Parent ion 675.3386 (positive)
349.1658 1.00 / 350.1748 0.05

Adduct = [2M+Na]+
Formula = C18H22N4O2
Instrument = Bruker timsTOF Pro 2
Collision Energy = 20 eV
Ccs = 275.3
